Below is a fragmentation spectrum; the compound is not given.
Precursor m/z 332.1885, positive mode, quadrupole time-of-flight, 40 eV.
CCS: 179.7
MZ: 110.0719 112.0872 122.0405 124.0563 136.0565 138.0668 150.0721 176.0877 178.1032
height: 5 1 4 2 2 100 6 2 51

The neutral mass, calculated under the [M+H]+ assumption, is 332.1885 - 1.0073 = 331.1812 Da.
Taking C17H22FN5O from the 26 candidates at 10 ppm (+1.2 ppm error, RDBE 9).
Fragments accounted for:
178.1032 C11H13FN+, loss of C6H10N4O
150.0721 C9H9FN+, loss of C8H14N4O
138.0668 C6H8N3O+, loss of C11H15FN2
122.0405 C7H5FN+, loss of C10H18N4O
Give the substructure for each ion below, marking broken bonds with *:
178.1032 *C1CCCN(c2ccccc2F)C1
138.0668 *C(=O)Nc1cc(C)n(C)n1
Our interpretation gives 3-(1,5-dimethyl-1H-pyrazol-3-yl)-1-[1-(2-fluorophenyl)piperidin-3-yl]urea (C17H22FN5O): Cc1cc(NC(=O)NC2CCCN(c3ccccc3F)C2)nn1C
